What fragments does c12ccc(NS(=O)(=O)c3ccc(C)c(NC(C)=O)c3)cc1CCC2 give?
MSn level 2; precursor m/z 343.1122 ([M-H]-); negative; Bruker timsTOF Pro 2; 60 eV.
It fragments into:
(147.069 100) = C9H9NO-
(105.059 73) = C7H7N-
(132.082 41) = C9H10N-
(132.045 35) = C8H6NO-
(104.051 26) = C7H6N-
(129.059 14) = C9H7N-
(130.065 8) = C9H8N-
(102.035 5) = C7H4N-
(131.073 4)
(146.060 3) = C9H8NO-
(131.076 2)
CCS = 183.1
